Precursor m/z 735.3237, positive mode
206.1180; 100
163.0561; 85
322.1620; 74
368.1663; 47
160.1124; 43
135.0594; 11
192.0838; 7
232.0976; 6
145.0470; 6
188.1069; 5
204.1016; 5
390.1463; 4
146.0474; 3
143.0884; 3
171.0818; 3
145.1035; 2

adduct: [2M+H]+
neutral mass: 367.1584
formula: C22H22FNO3
precursor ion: C44H45F2N2O6+
name: 1-[2-(4-fluorophenyl)cyclopropanecarbonyl]-4-phenylpiperidine-4-carboxylic acid
smiles: O=C(C1CC1c1ccc(F)cc1)N1CCC(C(=O)O)(c2ccccc2)CC1
instrument: Bruker timsTOF Pro 2
collision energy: 60 eV
ccs: 262.9
